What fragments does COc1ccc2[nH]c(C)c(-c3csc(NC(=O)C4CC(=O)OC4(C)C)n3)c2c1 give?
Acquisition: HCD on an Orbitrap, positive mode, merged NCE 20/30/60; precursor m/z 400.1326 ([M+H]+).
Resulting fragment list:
big peaks (30-100%): 260.085, 271.041, 286.065, 342.091, 400.133
mid-size peaks (5-30%): 55.018, 184.075, 185.083, 187.045, 218.063, 245.061, 314.096
